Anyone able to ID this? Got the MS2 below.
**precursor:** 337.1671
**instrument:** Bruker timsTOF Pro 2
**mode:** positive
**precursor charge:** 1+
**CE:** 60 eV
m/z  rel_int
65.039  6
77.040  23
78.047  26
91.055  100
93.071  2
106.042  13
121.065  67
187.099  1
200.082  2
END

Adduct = [M+H]+
Formula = C19H20N4O2
Smiles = O=c1[nH]c(-c2ccc(NCc3cccc(OC)c3)nc2)nc(C)c1C
